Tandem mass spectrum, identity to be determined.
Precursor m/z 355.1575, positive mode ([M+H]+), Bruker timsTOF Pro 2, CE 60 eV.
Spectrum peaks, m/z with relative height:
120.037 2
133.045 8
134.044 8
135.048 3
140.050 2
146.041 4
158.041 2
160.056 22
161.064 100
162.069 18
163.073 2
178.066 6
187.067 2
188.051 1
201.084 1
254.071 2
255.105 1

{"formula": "C19H19FN4O2", "name": "7-fluoro-2-methyl-N-{1-[(oxolan-2-yl)methyl]-1H-pyrazol-4-yl}quinoline-4-carboxamide", "smiles": "Cc1cc(C(=O)Nc2cnn(CC3CCCO3)c2)c2ccc(F)cc2n1"}
